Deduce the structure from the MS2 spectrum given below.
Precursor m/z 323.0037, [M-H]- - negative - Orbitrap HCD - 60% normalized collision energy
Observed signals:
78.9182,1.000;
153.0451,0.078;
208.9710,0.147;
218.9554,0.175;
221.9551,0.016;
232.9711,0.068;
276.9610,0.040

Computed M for [M-H]-: 323.0037 + 1.0073 = 324.0110
Elemental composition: C13H13BrN2O3, +0.1 ppm, RDBE 8.
Identify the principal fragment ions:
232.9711 C10H6BrN2-, loss of C3H6O3
218.9554 C9H4BrN2-, loss of C4H8O3
208.9710 C8H6BrN2-, loss of C5H6O3
153.0451 C10H5N2-, loss of C3H7BrO3
78.9182 Br-, loss of C13H12N2O3; bromide
Putative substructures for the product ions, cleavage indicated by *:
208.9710 *Nc1c(*)[nH]c2ccc(Br)cc12
Candidate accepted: CCOC(=O)c1[nH]c2ccc(Br)cc2c1NC(C)=O, C13H13BrN2O3.
